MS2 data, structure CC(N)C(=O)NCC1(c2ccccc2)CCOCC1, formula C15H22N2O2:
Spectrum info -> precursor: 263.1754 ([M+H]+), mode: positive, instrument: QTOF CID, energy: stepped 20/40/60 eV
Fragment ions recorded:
91.054 87 C7H7+
105.070 6 C8H9+
115.054 12 C9H7+
117.070 6 C9H9+
127.055 7 C10H7+
128.062 21 C10H8+
129.070 86 C10H9+
131.085 20 C10H11+
141.070 6 C11H9+
142.078 11 C11H10+
157.101 45 C12H13+
175.112 21 C12H15O+
192.139 100 C12H18NO+
263.176 66 C15H23N2O2+
CCS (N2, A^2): 165.5
